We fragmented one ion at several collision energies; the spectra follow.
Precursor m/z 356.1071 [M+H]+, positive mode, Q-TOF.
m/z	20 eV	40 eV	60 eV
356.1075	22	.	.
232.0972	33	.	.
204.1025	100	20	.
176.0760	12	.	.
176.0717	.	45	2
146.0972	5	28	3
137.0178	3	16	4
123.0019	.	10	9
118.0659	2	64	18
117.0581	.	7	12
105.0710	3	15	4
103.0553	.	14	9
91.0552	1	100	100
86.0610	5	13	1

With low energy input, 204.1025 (C12H14NO2+) is the prominent product ion; with high energy input, 91.0552 (C7H7+) is.
- Provide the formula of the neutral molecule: C18H17N3O3S
- What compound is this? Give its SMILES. CCN1C(=O)COC(c2nc(-c3cccs3)no2)C1c1ccccc1
- Name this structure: rac-(5R,6S)-4-ethyl-5-phenyl-6-[3-(thiophen-2-yl)-1,2,4-oxadiazol-5-yl]morpholin-3-one
